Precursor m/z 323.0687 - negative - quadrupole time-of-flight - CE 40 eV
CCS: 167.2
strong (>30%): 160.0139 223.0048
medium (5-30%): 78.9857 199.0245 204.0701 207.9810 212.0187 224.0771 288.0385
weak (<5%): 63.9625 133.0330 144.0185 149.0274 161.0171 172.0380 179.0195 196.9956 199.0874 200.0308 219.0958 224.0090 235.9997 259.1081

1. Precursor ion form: [M-H]-
2. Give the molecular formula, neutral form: C12H15F3N2O3S
3. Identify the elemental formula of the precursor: C12H14F3N2O3S-
4. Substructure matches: sulfone, urea, benzene ring, trifluoromethyl
5. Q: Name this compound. 1-{[3-methanesulfonyl-5-(trifluoromethyl)phenyl]methyl}-3,3-dimethylurea
6. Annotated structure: CN(C)C(=O)NCc1cc(C(F)(F)F)cc(S(C)(=O)=O)c1
